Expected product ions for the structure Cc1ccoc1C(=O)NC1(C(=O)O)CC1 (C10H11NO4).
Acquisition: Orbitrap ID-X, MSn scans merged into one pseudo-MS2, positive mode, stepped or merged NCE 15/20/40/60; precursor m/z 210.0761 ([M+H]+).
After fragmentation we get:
above 30% of base peak: 109.028 [C6H5O2+]	164.071 [C9H10NO2+]	192.065 [C10H10NO3+]
5-30%: 53.039 [C4H5+]	210.076 [C10H12NO4+]	56.049 [C3H6N+]	81.033 [C5H5O+]
below 5%: 65.038 [C5H5+]
